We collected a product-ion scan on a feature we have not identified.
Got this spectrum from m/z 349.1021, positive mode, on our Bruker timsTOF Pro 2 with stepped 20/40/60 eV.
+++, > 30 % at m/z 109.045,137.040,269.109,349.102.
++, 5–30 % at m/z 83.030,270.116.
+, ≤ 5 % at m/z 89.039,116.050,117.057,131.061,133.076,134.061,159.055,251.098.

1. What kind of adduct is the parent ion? [M+H]+
2. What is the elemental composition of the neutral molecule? C17H17FN2O3S
3. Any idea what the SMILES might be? Cc1cc(C(=O)Nc2cccc3c2CCN3S(C)(=O)=O)ccc1F
